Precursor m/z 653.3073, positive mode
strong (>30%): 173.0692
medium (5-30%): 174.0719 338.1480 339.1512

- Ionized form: [2M+Na]+
- Give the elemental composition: C17H21N3O3
- Major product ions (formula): 338.1480 C17H21N3NaO3+, 173.0692 C8H10N2NaO+
- SMILES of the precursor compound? COC(=O)c1ccc(C)c(NCc2ccc(C(=O)N(C)C)[nH]2)c1
- MS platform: Bruker timsTOF Pro 2
- CE: 40 eV
- Collision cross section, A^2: 251.3
